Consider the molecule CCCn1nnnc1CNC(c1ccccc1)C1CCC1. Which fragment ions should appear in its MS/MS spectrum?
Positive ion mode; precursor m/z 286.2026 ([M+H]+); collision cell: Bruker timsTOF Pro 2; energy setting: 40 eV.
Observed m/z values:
145.1016;8% "C11H13+"
142.1092;8% "C5H12N5+"
117.0700;3% "C9H9+"
113.0826;19% "C4H9N4+"
100.0622;13% "C2H6N5+"
91.0544;100% "C7H7+"
71.0353;23% "CH3N4+"
67.0545;2% "C5H7+"
CCS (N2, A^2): 167.5
